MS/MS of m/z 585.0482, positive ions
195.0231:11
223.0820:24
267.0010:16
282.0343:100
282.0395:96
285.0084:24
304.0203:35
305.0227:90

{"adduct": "[2M+Na]+", "formula": "C11H11N3O2S2", "instrument": "Bruker timsTOF Pro 2", "collision_energy": "40 eV", "ccs": "219.7"}
